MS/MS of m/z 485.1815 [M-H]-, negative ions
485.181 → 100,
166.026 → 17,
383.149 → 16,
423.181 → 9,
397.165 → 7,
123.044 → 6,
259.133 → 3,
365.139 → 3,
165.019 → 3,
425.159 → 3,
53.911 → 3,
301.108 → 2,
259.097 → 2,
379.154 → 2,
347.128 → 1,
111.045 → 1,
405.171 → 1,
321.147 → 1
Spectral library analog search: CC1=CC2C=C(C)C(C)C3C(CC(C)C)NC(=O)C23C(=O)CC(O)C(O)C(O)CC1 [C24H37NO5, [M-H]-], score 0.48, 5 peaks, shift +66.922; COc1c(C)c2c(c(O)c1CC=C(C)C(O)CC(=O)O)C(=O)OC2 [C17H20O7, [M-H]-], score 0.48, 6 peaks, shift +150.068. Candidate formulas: C26H30O9 (-0.4 ppm), C13H28F5N8O4P (-0.7 ppm), C16H32Cl2F4N6O2 (-2.5 ppm), C25H28F2N4O2S (-2.7 ppm), C16H31FN6O8S (-4.2 ppm); 154 CHNOPSFCl formulas within 5 ppm. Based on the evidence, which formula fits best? C26H30O9. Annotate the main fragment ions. 423.181 C25H27O6-, 383.149 C22H23O6-, 166.026 C8H6O4-. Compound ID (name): Rutaevin. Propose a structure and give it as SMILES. CC1(C)OC2CC(=O)OCC23C1C(=O)C(O)C1(C)C3CCC2(C)C(c3ccoc3)OC(=O)C3OC321. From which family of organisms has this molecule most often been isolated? Rutaceae. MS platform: Orbitrap ID-X. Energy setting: NCE 20.
